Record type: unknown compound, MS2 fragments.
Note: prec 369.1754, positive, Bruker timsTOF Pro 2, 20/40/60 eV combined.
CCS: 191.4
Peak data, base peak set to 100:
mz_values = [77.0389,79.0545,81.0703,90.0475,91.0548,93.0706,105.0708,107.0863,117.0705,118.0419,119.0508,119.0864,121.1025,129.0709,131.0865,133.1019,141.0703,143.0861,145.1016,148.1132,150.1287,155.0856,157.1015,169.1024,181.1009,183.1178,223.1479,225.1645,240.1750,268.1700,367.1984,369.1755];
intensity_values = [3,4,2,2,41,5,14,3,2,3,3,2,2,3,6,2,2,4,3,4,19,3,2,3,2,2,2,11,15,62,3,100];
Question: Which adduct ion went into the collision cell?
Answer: [M+H]+
Question: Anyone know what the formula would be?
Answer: C20H24N4OS
Question: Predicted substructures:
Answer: amide, thioether, benzene ring
Question: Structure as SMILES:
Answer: O=C(c1ccc(CSc2nnc[nH]2)cc1)N1CC2CC3CC(C2)CC1C3
